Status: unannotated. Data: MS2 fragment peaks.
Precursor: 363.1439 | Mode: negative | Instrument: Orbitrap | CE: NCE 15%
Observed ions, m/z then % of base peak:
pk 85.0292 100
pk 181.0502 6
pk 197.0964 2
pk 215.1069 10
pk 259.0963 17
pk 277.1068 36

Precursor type [M-H]-; M(neutral) = 363.1439 + 1.0073 = 364.1512 Da.
5 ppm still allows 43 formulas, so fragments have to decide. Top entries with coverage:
C13H25N4O6P 0.0 ppm, 100%
C19H24O7 -2.8 ppm, 100%
C15H20N6O5 +4.6 ppm, 100%
Tied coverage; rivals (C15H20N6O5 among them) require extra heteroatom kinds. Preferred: C19H24O7, -2.8 ppm, RDBE 8.
Observed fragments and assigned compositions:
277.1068 C15H17O5-, loss of C4H6O2
259.0963 C15H15O4-, loss of C4H8O3
215.1069 C14H15O2-, loss of C5H8O5
85.0292 C4H5O2-, loss of C15H18O5
Which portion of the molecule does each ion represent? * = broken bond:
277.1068 *C1CC(C)(O)C(=O)CC(O)C(C)=CC2OC(=O)C(=C)C12
85.0292 *OC(=O)C(=C)C
This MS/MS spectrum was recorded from C=C(C)C(=O)OC1CC(C)(O)C(=O)CC(O)C(C)=CC2OC(=O)C(=C)C21, which has the formula C19H24O7.
Compound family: Prenol lipids / Terpene lactones
